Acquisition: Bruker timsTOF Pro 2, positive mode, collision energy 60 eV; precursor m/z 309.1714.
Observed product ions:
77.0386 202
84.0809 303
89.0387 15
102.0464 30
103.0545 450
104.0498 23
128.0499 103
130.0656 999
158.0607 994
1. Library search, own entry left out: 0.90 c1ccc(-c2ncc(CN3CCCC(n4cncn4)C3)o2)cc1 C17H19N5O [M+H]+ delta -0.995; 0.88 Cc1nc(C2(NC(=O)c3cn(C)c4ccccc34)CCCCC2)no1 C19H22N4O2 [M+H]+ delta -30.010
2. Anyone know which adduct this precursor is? [M+H]+
3. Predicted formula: C18H20N4O
4. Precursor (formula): C18H21N4O+
5. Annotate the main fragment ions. 158.0607 C10H8NO+; 130.0656 C9H8N+; 128.0499 C9H6N+; 84.0809 C5H10N+; 77.0386 C6H5+
6. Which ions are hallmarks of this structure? 130.0656 = indolylmethyl (quinolinium); 77.0386 = phenyl
7. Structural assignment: c1(C(=O)N2CCCC2Cn2cccn2)c(C)[nH]c2ccccc12
